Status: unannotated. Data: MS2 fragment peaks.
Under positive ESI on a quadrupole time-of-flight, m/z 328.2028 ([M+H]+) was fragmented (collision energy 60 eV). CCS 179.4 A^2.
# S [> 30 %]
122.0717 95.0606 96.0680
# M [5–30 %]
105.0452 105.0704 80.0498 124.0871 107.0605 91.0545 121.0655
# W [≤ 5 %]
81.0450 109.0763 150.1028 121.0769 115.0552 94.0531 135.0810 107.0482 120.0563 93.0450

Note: [M+H]+ assumed; M = 328.2028 - 1.0073 = 327.1955 Da.
28 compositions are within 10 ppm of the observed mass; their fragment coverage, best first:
C12H25N9S +0.5 ppm, 100%
C19H25N3O2 +2.6 ppm, 100%
C12H22FN9O +7.3 ppm, 100%
C14H23F2N7 -8.5 ppm, 100%
C14H26ClN7 +5.2 ppm, 99%
Coverage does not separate C19H25N3O2 from C12H25N9S; the formula is C19H25N3O2 (+2.6 ppm, RDBE 9).
What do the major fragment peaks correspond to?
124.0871 C6H10N3+, loss of C13H16O2
122.0717 C6H8N3+, loss of C13H18O2
107.0605 C6H7N2+, loss of C13H19NO2
105.0704 C8H9+, loss of C11H17N3O2
105.0452 C6H5N2+, loss of C13H21NO2
96.0680 C5H8N2+, loss of C14H18NO2
95.0606 C5H7N2+, loss of C14H19NO2
91.0545 C7H7+, loss of C12H19N3O2; benzyl/tropylium
80.0498 C5H6N+, loss of C14H20N2O2
Annotation: Cc1ccc(C(C)C)c(OC(C)C(=O)N2CCc3[nH]ncc3C2)c1, C19H25N3O2
Similar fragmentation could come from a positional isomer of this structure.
